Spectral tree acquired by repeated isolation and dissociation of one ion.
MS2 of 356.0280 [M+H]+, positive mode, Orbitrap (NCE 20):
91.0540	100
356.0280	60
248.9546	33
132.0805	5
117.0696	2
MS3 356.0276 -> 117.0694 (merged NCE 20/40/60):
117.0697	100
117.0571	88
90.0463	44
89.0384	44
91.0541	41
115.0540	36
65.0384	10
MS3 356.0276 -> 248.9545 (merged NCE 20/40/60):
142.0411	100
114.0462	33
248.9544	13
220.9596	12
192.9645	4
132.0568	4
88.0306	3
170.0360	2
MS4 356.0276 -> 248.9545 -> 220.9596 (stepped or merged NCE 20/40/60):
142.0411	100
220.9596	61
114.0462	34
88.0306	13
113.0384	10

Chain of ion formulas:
C18H15BrNO2+ -(C9H6BrNO2)-> C9H9+
C18H15BrNO2+ -(C7H9N)-> C11H6BrO2+ -(CO)-> C10H6BrO+
Which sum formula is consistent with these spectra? C18H14BrNO2
Propose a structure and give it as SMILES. O=C(NCc1ccccc1)C1=Cc2cc(Br)ccc2OC=C1
